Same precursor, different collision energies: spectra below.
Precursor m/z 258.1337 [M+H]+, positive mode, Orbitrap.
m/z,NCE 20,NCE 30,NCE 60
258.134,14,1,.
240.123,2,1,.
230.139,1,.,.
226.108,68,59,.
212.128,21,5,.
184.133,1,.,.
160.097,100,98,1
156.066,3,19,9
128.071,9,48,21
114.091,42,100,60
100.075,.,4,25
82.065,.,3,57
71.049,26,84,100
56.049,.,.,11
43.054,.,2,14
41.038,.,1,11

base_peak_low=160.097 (C7H14NO3+); base_peak_high=71.049 (C4H7O+)
1. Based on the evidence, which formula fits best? C12H19NO5
2. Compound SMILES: COCC1(C(=O)O)CCCN1C(=O)C1CCCO1
